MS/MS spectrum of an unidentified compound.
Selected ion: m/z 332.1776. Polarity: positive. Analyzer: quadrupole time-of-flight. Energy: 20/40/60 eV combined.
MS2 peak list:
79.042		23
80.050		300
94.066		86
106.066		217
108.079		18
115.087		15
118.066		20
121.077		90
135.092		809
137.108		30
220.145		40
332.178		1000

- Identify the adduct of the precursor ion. [M+H]+
- Give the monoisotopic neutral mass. 331.1696
- Elemental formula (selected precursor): C18H23FN3O2+
- Major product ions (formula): 220.145 C12H18N3O+, 106.066 C4H9FNO+
- m/z 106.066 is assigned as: C4H9FNO+
- Loss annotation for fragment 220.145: C6H5FO
- So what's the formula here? C18H22FN3O2
- rdbe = 9
- Annotated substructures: amide, alcohol, benzene ring, pyrrolidine, pyrazole
- Give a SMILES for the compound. CC(C)n1ccc(C(=O)N2CC(c3ccccc3)C(F)(CO)C2)n1
